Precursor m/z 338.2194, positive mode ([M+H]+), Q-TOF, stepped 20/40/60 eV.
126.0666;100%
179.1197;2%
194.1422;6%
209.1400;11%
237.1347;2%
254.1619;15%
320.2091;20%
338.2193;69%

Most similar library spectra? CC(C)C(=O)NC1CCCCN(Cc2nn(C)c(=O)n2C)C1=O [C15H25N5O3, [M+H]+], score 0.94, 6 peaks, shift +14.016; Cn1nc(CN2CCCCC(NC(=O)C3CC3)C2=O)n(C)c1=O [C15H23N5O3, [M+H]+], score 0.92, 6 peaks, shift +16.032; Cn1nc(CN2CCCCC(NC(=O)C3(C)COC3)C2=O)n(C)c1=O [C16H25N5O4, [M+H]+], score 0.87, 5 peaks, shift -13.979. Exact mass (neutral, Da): 337.2114. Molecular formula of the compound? C16H27N5O3. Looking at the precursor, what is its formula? C16H28N5O3+. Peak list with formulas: 320.2091 C16H26N5O2+, 254.1619 C11H20N5O2+, 126.0666 C5H8N3O+. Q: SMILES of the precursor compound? Cn1nc(CN2CCCCC(NC(=O)C(C)(C)C)C2=O)n(C)c1=O.
